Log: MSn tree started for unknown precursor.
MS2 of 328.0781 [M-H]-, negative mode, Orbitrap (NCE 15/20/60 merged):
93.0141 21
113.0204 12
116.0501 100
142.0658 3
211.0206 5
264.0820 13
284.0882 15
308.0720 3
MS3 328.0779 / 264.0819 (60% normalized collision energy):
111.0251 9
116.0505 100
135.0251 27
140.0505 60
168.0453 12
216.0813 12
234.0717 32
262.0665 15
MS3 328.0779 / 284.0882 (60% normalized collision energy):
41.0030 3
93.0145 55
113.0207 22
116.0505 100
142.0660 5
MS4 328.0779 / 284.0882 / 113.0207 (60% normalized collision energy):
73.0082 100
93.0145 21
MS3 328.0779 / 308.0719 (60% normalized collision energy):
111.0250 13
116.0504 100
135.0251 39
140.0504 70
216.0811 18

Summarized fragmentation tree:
C18H12F2NO3-, minus CHFO2 gives C17H11FNO-
C18H12F2NO3-, minus CO2 gives C17H12F2NO-, minus C11H9NO gives C6H3F2-
C18H12F2NO3-, minus FH gives C18H11FNO3-
1. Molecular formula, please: C18H13F2NO3
2. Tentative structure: O=C(CC(C(=O)O)c1c[nH]c2ccccc12)c1ccc(F)cc1F
3. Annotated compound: Mitochonic acid 5
